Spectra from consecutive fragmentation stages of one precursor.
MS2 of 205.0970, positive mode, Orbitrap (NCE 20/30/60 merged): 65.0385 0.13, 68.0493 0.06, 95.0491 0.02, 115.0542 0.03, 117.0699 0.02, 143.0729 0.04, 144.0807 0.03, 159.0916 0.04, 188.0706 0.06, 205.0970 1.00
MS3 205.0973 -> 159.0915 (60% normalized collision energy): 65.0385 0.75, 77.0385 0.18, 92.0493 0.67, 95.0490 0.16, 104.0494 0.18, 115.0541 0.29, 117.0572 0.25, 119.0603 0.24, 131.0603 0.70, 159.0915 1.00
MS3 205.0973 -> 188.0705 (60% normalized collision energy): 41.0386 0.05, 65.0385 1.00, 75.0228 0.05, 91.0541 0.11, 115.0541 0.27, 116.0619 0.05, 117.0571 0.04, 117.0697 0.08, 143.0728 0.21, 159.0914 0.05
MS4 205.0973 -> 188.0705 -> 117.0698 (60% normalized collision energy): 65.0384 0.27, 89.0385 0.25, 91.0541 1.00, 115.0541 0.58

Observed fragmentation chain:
C11H13N2O2+ -(CH2O2)-> C10H11N2+
C11H13N2O2+ -(H3N)-> C11H10NO2+
{"adduct": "[M+H]+", "formula": "C11H12N2O2", "smiles": "O=C(O)c1ccc(NC2=NCCC2)cc1", "name": "4-[(3,4-dihydro-2H-pyrrol-5-yl)amino]benzoic acid"}
